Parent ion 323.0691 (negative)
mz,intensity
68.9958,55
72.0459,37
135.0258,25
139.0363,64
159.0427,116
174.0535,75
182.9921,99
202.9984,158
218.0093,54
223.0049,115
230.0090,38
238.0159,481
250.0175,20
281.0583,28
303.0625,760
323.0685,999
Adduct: [M-H]-
Formula: C12H15F3N2O3S
Fragments: 303.0625 C12H13F2N2O3S-; 238.0159 C8H7F3NO2S-; 202.9984 C8H5F2O2S-
Groups: amide, sulfonamide, benzene ring, trifluoromethyl
Name: N-methyl-3-[4-(2,2,2-trifluoroethyl)benzenesulfonamido]propanamide
Smiles: CNC(=O)CCNS(=O)(=O)c1ccc(CC(F)(F)F)cc1
Instrument: Bruker timsTOF Pro 2
Collision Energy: 20/40/60 eV combined
Ccs: 172.2
